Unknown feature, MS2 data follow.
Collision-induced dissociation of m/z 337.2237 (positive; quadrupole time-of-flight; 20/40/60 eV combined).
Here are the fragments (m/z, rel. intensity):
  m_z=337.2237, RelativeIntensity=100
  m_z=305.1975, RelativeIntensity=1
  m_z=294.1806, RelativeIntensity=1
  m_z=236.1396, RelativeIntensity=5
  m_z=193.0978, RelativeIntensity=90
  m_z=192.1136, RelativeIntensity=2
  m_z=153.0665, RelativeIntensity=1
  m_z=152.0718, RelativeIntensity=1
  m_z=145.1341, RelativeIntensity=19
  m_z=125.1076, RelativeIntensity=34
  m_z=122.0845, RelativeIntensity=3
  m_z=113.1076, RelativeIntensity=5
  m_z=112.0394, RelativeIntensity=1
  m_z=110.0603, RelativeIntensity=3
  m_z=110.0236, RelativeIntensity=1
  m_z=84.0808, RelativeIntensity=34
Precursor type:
[M+H]+
Deduce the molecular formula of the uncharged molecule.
C17H28N4O3
Proposed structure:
COCCN1CCN(C(=O)c2c(C)nc(C(C)(C)C)[nH]c2=O)CC1
Best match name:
2-tert-butyl-5-[4-(2-methoxyethyl)piperazine-1-carbonyl]-6-methyl-3,4-dihydropyrimidin-4-one
